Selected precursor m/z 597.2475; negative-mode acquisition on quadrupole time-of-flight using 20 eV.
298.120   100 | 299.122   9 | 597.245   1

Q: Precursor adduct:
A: [2M-H]-
Q: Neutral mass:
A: 299.1270
Q: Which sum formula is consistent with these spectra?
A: C16H17N3O3
Q: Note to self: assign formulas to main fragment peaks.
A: 298.120 C16H16N3O3-
Q: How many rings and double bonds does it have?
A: 10
